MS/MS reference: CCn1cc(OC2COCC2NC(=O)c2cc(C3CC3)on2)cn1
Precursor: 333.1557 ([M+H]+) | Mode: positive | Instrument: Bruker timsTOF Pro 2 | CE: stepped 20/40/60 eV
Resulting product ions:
80.050:8 C5H6N+
97.040:14 C4H5N2O+
113.071:14 C5H9N2O+
125.071:24 C6H9N2O+
135.056:11 C7H7N2O+
136.040:51 C7H6NO2+
151.087:9 C8H11N2O+
153.066:17 C7H9N2O2+
163.087:15 C9H11N2O+
181.098:84 C9H13N2O2+
224.103:13 C10H14N3O3+
333.156:100 C16H21N4O4+
